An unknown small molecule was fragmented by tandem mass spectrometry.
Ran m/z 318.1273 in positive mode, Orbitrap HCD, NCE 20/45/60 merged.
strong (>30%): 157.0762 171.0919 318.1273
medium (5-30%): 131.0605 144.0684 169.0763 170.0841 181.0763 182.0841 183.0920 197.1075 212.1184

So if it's [M+H]+, the molecule itself is 318.1273 - 1.0073 = 317.1200 Da.
Note: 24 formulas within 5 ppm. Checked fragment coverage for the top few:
C14H13F2N7 -0.1 ppm, 100%
C16H19N3O2S +0.7 ppm, 100%
C9H19N9S2 -1.5 ppm, 7%
C11H20ClN7S +3.4 ppm, 7%
C11H14F3N7O -3.7 ppm, 95%
Coverage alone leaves C16H19N3O2S and C14H13F2N7 tied. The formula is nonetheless C16H19N3O2S (+0.7 ppm, RDBE 9).
My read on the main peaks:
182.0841 C12H10N2+, loss of C4H10NO2S
181.0763 C12H9N2+, loss of C4H11NO2S
171.0919 C11H11N2+, loss of C5H9NO2S
169.0763 C11H9N2+, loss of C5H11NO2S
157.0762 C10H9N2+, loss of C6H11NO2S
The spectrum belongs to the C16H19N3O2S compound O=S(=O)(C1CC1)N1CCC(c2ccc3cccnc3n2)CC1.
